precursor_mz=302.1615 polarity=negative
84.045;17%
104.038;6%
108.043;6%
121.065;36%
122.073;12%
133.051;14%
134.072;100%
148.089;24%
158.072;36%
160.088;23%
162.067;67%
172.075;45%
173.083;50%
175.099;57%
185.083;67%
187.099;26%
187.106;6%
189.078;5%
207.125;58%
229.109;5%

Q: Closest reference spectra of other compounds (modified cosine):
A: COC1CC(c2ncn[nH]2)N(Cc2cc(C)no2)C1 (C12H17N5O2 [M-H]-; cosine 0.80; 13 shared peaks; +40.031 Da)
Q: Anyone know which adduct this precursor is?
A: [M-H]-
Q: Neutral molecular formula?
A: C15H21N5O2
Q: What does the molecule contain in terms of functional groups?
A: methoxy, tertiary amine, pyrrolidine
Q: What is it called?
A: 3-cyclopropyl-5-[(2S,4R)-4-methoxy-1-[(3-methyl-1,2-oxazol-5-yl)methyl]pyrrolidin-2-yl]-1H-1,2,4-triazole
Q: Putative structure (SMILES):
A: COC1CC(c2nc(C3CC3)n[nH]2)N(Cc2cc(C)no2)C1
Q: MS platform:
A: Bruker timsTOF Pro 2
Q: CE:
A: 40 eV
Q: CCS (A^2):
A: 200.6
